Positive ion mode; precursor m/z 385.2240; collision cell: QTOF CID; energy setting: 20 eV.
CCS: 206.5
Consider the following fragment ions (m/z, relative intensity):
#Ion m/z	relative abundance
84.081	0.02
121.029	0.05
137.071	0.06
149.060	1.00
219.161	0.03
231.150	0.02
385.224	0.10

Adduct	[M+H]+
Formula	C21H28N4O3
Smiles	CCCn1cc(C(=O)NC2CCN(C(=O)c3ccc(OCC)cc3)CC2)cn1
Name	N-[1-(4-ethoxybenzoyl)piperidin-4-yl]-1-propyl-1H-pyrazole-4-carboxamide
